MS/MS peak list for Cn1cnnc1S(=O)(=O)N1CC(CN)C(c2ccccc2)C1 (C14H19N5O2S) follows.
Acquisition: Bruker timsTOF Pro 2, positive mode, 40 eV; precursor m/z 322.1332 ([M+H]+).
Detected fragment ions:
158.097;100.0
131.086;96.0
91.055;80.2
84.056;60.8
129.070;57.3
143.077;41.6
117.066;31.2
305.108;29.4
128.062;27.8
144.082;27.4
163.029;24.7
115.055;18.9
175.029;16.4
116.062;11.8
141.070;11.2
156.082;9.0
